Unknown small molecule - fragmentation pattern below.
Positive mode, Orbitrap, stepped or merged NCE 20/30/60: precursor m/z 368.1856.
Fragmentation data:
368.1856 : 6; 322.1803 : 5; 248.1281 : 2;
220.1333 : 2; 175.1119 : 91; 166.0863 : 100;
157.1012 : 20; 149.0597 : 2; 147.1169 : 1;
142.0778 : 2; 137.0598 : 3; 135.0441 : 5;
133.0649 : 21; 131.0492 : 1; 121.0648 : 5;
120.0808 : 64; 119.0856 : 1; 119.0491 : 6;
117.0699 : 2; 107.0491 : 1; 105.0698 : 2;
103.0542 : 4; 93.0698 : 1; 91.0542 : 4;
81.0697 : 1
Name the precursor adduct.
[M+H]+
Neutral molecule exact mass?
367.1784
State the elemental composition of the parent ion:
C22H26NO4+
Annotate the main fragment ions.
175.1119 C12H15O+; 166.0863 C9H12NO2+; 157.1012 C12H13+; 133.0649 C9H9O+; 120.0808 C8H10N+
What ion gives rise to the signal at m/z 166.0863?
C9H12NO2+
Lost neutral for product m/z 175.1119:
C10H11NO3
Marker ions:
120.0808 = phenylalanine immonium; 91.0542 = benzyl/tropylium
What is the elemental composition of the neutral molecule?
C22H25NO4
Q: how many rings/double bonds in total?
11
Class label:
Organic acids and derivatives / Carboxylic acids and derivatives
functional_groups:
carboxylic acid, amide, benzene ring
Tentative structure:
CC1(C)CCc2cc(CC(=O)NC(Cc3ccccc3)C(=O)O)ccc2O1
